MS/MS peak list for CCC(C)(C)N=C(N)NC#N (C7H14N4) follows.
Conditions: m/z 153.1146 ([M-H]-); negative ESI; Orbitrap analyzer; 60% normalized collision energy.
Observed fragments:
40.0063  27 <CN2-> / 41.0141  999 <CHN2-> / 66.0093  90 <C2N3-> / 81.0454  43 <C4H5N2-> / 83.0359  59 <C2H3N4-> / 95.0611  133 <C5H7N2->
